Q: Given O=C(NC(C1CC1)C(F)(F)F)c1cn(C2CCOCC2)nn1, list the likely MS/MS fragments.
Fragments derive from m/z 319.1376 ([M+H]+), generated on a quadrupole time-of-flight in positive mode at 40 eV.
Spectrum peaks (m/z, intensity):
	180.0774[33]
	150.0672[26]
	103.0359[78]
	98.0217[33]
	96.0200[100]
	85.0657[87]
	85.0405[32]
	77.0205[19]
